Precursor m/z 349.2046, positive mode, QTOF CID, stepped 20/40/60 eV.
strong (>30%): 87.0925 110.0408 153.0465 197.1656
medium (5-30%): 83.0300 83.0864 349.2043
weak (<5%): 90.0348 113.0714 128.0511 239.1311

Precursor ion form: [M+H]+. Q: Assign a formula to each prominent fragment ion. 239.1311 C11H16FN4O+, 197.1656 C11H21N2O+, 153.0465 C7H6FN2O+, 110.0408 C6H5FN+, 87.0925 C4H11N2+, 83.0864 C6H11+. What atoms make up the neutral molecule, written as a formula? C18H25FN4O2. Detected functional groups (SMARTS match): amide; urea; pyridine; piperazine; aryl fluoride. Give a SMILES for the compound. O=C(NCc1ccc(F)cn1)N1CCN(C(=O)C2CCCCC2)CC1. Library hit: 4-cyclohexanecarbonyl-N-[(5-fluoropyridin-2-yl)methyl]piperazine-1-carboxamide.
